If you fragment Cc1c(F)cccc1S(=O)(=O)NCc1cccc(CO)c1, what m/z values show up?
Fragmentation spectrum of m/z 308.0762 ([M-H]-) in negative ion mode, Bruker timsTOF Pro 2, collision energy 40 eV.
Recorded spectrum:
308.076	17	C15H15FNO3S-
214.103	9
188.018	61	C7H7FNO2S-
182.028	20	C8H8NO2S-
173.007	37	C7H6FO2S-
158.991	7
154.997	9
152.017	6	C7H6NOS-
141.987	8
134.040	4
127.002	3	C6H4FS-
125.041	13
124.056	83
109.046	100	C7H6F-
107.050	9	C7H7O-
105.034	4	C7H5O-
104.050	9	C7H6N-
89.040	14	C7H5-
64.971	10	HO2S-
63.963	6	O2S-
